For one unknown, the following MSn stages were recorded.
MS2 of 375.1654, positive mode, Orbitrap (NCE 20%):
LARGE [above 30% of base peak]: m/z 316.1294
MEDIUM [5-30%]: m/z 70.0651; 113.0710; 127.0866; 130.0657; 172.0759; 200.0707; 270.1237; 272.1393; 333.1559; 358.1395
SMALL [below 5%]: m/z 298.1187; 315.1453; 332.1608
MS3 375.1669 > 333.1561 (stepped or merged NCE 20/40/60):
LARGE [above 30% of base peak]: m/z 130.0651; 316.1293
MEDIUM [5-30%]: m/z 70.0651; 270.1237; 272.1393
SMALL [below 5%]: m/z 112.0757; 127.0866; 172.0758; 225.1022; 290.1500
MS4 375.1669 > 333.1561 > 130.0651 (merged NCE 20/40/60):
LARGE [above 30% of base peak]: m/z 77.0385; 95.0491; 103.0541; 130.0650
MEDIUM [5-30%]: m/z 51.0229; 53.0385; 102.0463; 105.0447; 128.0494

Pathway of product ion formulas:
C18H23N4O5+ -(C2H2O)-> C16H21N4O4+ -(C7H13N3O4)-> C9H8N+
Question: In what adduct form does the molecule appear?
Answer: [M+H]+
Question: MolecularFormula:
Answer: C18H22N4O5
Question: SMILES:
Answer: CC(=O)c1cn(CC(=O)NC(CCCNC(N)=O)C(=O)O)c2ccccc12
